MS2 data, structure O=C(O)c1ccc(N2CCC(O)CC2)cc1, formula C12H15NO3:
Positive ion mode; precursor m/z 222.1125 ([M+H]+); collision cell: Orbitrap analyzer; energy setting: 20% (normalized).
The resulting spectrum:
big peaks at m/z 222.112 [C12H16NO3+].
mid-size peaks at m/z 204.102 [C12H14NO2+].
small peaks at m/z 84.081 [C5H10N+]	150.055 [C8H8NO2+].
